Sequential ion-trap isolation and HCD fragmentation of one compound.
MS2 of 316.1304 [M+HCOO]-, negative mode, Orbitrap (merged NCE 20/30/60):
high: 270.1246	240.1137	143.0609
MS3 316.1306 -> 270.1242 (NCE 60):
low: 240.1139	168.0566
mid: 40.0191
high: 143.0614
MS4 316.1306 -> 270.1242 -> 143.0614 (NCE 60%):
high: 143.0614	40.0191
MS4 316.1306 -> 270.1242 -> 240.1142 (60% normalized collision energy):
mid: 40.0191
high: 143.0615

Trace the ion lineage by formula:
C16H18N3O4- -(CH2O2)-> C15H16N3O2- -(C6H9NO2)-> C9H7N2-
C16H18N3O4- -(CH2O2)-> C15H16N3O2- -(CH2O)-> C14H14N3O-
1. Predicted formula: C15H17N3O2
2. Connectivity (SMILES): CC1(CNC(=O)c2cnc(-c3ccccc3)[nH]2)COC1
